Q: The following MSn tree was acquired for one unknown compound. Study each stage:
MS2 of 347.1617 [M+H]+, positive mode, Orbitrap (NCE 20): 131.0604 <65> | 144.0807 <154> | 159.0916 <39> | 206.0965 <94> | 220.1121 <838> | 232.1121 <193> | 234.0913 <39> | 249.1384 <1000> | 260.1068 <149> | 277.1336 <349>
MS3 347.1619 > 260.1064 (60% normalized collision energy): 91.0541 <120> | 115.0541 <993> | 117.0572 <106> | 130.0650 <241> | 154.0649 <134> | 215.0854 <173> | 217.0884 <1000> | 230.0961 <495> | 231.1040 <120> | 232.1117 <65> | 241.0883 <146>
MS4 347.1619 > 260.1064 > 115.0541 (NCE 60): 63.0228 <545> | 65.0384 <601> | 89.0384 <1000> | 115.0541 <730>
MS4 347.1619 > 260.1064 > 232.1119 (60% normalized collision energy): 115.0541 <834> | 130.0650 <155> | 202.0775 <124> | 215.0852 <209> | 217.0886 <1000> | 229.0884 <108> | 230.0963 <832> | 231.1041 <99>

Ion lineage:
C19H19N6O+ -(CH5N5)-> C18H14NO+ -(C9H7NO)-> C9H7+
C19H19N6O+ -(CH5N5)-> C18H14NO+ -(CO)-> C17H14N+
Formula: C19H18N6O
Name: EiM08-18158
Smiles: O=C(NCCc1c[nH]c2ccccc12)C(c1ccccc1)n1cnnn1
